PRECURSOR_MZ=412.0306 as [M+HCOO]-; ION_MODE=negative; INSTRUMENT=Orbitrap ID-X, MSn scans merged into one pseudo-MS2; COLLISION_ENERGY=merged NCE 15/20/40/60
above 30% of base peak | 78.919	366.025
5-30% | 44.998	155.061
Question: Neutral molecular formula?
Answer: C18H14BrN3O
Question: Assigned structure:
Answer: O=C(NCc1ccccc1Br)c1ccc(-c2cccnc2)nc1
Question: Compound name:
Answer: N-[(2-BROMOPHENYL)METHYL]-[2,3'-BIPYRIDINE]-5-CARBOXAMIDE
